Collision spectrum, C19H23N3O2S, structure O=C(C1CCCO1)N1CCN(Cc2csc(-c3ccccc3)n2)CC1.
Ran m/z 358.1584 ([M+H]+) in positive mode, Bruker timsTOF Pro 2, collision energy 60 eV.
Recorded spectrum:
Abundant (>30%) | 70.995 / 104.050 [C7H6N+] / 174.038 [C10H8NS+]
Less abundant (5-30%) | 71.050 [C4H7O+] / 77.039 [C6H5+] / 147.027
Low abundance (<5%) | 84.068 [C4H8N2+] / 103.054 / 130.066 [C9H8N+] / 162.037 [C9H8NS+] / 176.034 / 176.052 [C10H10NS+]
Collision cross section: 190.7
